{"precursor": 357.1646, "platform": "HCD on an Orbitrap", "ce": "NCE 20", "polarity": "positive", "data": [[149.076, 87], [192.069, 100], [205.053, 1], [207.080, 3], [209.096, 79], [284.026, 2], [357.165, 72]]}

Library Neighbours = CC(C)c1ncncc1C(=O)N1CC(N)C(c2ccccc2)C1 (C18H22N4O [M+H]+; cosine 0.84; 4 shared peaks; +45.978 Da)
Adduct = [M+H]+
Formula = C17H25FN2O3S
Fragments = 192.069 C7H14NO3S+; 149.076 C10H10F+
Smiles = c12ccc(F)cc1C(NS(=O)(=O)CCCN1CCOCC1)CCC2
